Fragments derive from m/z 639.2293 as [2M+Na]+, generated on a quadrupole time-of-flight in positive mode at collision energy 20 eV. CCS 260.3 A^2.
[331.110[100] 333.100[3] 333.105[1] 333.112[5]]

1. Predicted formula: C15H20N2O3S
2. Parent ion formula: C30H40N4NaO6S2+
